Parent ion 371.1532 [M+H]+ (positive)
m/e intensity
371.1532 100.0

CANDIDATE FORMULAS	C15H27FO7S (-0.6 ppm), C19H22N4O2S (-1.1 ppm), C27H18N2 (-2.9 ppm); 44 CHNOPSFCl formulas within 5 ppm
FORMULA	C19H22N4O2S
INSTRUMENT	Orbitrap ID-X
COLLISION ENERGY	NCE 20
